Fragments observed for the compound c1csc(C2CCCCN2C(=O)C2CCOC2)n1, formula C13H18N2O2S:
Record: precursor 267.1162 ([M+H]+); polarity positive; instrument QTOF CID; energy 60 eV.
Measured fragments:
s, 30-100%: 84.0810 [C5H10N+] 86.0059 [C3H4NS+]
m, 5-30%: 98.0063 [C4H4NS+] 123.0132 [C6H5NS+] 124.0213 [C6H6NS+] 136.0217 [C7H6NS+]
w, 0-5%: 69.0334 [C4H5O+] 70.0655 [C4H8N+] 137.0291 [C7H7NS+]
CCS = 155.5
